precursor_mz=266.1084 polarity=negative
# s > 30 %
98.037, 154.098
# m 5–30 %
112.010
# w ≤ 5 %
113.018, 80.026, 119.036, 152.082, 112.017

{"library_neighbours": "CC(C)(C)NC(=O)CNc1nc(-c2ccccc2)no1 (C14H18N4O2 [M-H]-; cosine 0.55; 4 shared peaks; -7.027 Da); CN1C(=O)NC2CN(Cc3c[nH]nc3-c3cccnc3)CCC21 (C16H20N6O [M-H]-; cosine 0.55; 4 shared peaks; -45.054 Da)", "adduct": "[M-H]-", "neutral_mass": "267.1154", "candidate_formulas": "C11H17N5OS (+1.1 ppm), C10H19ClFN3O2 (+2.6 ppm), C12H18N3O2P (+7.5 ppm), C13H15F2N3O (-9.9 ppm); 16 CHNOPSFCl formulas within 10 ppm", "formula": "C11H17N5OS", "precursor_ion": "C11H16N5OS-", "smiles": "Cc1cn2nc(NCC(=O)NC(C)(C)C)sc2n1", "instrument": "Bruker timsTOF Pro 2", "collision_energy": "40 eV", "ccs": "167.7"}
